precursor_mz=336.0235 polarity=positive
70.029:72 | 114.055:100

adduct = [M+H]+
neutral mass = 335.0157
formula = C15H14BrNO3
precursor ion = C15H15BrNO3+
smiles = O=C(Oc1ccc2ccccc2c1Br)N1CCOCC1
instrument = Bruker timsTOF Pro 2
collision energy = 40 eV
ccs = 162.2
